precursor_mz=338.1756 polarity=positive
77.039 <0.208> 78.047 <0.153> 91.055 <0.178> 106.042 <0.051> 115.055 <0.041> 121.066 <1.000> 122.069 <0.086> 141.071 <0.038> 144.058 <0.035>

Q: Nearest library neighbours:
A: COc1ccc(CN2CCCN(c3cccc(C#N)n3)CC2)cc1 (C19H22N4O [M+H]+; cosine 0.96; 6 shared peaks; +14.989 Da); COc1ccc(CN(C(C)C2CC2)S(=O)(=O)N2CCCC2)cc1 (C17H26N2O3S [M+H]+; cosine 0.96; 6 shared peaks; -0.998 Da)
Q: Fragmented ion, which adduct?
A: [M+H]+
Q: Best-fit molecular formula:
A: C21H23NO3
Q: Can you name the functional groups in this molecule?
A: amide, methoxy, benzene ring
Q: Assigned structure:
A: COc1ccc(CN(C)C(=O)C2CC23CCOc2ccccc23)cc1
Q: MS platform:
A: Bruker timsTOF Pro 2
Q: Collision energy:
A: 60 eV
Q: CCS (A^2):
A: 180.8
